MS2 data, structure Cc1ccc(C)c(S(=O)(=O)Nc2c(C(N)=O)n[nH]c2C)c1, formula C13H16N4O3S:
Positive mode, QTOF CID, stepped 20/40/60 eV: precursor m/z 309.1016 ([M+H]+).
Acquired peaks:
70.0528 (6), 77.0389 (5), 79.0545 (3), 91.0543 (3), 96.0560 (26), 103.0544 (2), 105.0703 (17), 123.0433 (27), 123.0669 (4), 124.0507 (11), 125.0427 (2), 133.0655 (28), 139.0622 (3), 140.0700 (100), 228.1127 (7), 292.0759 (27), 309.1030 (4)
Collision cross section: 163.9
